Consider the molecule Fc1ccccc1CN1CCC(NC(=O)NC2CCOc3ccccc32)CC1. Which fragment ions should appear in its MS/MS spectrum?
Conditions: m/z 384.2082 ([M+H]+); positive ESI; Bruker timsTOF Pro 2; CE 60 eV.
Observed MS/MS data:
77.0385 ; intensité 8 C6H5+ | 79.0543 ; intensité 9 C6H7+ | 83.0291 ; intensité 4 | 103.0545 ; intensité 8 C8H7+ | 105.0704 ; intensité 68 C8H9+ | 109.0452 ; intensité 100 C7H6F+ | 133.0655 ; intensité 33 | 192.1188 ; intensité 5 C12H15FN+
CCS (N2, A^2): 191.8
